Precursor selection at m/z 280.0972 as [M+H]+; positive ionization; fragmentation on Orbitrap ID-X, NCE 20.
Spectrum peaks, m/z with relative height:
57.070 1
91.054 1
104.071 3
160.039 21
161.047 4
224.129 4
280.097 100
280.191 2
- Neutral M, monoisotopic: 279.0895
- Which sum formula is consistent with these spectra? C17H13NO3
- SMILES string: O=C(COc1cccc2c(=O)[nH]ccc12)c1ccccc1
